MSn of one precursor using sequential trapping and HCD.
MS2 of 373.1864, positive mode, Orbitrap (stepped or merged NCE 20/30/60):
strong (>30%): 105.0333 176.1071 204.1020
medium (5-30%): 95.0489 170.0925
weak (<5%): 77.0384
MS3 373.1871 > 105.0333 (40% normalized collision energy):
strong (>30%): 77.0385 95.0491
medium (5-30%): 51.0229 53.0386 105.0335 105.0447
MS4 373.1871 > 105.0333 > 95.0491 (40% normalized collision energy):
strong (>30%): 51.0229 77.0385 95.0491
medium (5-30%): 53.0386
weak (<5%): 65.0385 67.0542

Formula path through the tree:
C19H25N4O4+ -(C12H20N4O3)-> C7H5O+
adduct: [M+H]+
formula: C19H24N4O4
smiles: CC(C)C(NC(=O)c1ccccc1)C(=O)NCc1cc(=O)n(C)c(=O)n1C
